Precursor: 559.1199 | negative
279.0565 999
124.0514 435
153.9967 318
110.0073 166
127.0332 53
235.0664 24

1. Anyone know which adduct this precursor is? [2M-H]-
2. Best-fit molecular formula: C11H12N4O3S
3. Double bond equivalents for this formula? 8
4. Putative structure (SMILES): Cc1cc(C(=O)NCCc2nc(C(=O)O)cs2)n[nH]1
5. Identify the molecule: 2-{2-[(5-methyl-1H-pyrazol-3-yl)formamido]ethyl}-1,3-thiazole-4-carboxylic acid
6. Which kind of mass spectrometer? Bruker timsTOF Pro 2
7. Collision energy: 20/40/60 eV combined
8. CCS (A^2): 224.1
